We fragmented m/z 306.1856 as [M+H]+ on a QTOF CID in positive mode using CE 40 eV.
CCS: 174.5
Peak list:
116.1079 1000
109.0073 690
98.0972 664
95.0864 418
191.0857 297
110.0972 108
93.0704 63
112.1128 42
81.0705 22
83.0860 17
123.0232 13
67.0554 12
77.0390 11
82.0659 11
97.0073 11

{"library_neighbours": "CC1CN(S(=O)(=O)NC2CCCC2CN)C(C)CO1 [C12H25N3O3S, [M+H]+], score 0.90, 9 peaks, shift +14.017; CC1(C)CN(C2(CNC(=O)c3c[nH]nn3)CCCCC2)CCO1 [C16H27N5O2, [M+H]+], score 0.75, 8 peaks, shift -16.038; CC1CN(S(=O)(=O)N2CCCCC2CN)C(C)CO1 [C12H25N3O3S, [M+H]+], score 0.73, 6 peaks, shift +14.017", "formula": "C13H27N3O3S", "fragments": "116.1079 C6H14NO+, 98.0972 C6H12N+, 95.0864 C7H11+", "rdbe": "2", "smiles": "CC1CN(S(=O)(=O)NC2CCCCC2CN)CC(C)O1"}
